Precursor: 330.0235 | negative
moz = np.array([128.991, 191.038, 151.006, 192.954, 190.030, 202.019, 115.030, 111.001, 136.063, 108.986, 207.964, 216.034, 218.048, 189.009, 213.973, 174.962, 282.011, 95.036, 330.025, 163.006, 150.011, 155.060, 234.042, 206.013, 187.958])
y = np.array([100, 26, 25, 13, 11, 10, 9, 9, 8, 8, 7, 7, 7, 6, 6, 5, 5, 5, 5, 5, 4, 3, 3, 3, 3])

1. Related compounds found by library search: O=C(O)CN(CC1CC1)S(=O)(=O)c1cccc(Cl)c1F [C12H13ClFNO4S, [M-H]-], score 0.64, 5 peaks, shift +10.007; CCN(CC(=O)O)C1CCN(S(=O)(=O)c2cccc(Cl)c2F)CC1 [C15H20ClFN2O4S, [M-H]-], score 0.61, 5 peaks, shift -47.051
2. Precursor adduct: [M-H]-
3. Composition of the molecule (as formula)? C11H11ClFN5O2S
4. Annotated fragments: 207.964 C6H4ClFNO2S-; 192.954 C6H3ClFO2S-; 136.063 C5H6N5-; 128.991 C6H3ClF-; 111.001 C6H4Cl-
5. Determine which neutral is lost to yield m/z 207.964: C5H6N4
6. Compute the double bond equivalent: 8
7. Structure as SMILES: Fc1cc(Cl)ccc1S(=O)(=O)N1CCC(c2nn[nH]n2)C1
8. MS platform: Bruker timsTOF Pro 2
9. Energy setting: 40 eV
10. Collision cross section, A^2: 164.1
